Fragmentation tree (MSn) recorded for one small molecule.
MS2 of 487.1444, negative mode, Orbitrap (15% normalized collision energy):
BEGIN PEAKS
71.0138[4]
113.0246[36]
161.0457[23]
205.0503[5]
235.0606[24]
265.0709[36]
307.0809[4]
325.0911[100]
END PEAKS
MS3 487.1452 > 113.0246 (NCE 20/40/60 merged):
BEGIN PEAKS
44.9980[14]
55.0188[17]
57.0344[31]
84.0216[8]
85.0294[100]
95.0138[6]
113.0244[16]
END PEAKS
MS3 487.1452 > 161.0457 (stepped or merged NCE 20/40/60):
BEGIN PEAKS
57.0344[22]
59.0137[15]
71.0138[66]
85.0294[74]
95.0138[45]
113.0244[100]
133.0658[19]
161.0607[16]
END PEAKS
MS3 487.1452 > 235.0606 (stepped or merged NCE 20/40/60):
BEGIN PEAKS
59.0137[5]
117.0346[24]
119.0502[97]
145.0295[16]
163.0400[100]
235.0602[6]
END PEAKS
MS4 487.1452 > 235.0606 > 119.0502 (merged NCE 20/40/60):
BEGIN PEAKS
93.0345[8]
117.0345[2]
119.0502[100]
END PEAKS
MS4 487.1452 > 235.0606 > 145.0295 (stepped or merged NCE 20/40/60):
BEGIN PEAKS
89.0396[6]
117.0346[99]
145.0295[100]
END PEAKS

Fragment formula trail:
C21H27O13- -(C16H22O10)-> C5H5O3-
C21H27O13- -(C15H18O8)-> C6H9O5-
C21H27O13- -(C9H16O8)-> C12H11O5- -(C4H4O4)-> C8H7O-
C21H27O13- -(C9H16O8)-> C12H11O5- -(C3H6O3)-> C9H5O2-
Ionized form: [M-H]-
Neutral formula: C21H28O13
Compound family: Phenylpropanoids and polyketides > Cinnamic acids and derivatives > Hydroxycinnamic acids and derivatives
Putative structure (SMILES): O=C(C=Cc1ccc(O)cc1)OCC1OC(O)C(OC2OC(CO)C(O)C(O)C2O)C(O)C1O
